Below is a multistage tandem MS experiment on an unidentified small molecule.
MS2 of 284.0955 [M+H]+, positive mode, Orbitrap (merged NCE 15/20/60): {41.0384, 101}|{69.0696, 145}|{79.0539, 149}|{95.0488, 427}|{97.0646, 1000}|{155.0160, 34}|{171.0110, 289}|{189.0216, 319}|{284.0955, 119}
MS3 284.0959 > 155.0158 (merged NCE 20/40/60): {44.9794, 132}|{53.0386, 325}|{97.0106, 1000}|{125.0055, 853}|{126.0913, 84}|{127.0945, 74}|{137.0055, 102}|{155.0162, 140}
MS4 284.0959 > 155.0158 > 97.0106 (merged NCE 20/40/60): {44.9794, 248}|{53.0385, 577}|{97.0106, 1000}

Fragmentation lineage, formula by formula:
C13H18NO4S+ -(C6H11NO2)-> C7H7O2S+ -(C2H2O2)-> C5H5S+
Formula: C13H17NO4S
Smiles: COc1ccccc1S(=O)(=O)NC(=O)C1CC1(C)C
